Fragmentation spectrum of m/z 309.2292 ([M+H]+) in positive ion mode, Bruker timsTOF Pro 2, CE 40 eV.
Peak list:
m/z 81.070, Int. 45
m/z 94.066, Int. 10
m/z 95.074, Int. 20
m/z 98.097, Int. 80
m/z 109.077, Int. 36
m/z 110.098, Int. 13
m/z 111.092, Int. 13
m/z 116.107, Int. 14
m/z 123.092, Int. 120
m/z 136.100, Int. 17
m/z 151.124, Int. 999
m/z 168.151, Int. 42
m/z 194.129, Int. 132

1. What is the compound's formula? C16H28N4O2
2. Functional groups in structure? alcohol; urea; pyrazole
3. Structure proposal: Cc1nn(C)c(C)c1CC(C)NC(=O)NC1CCCCC1O
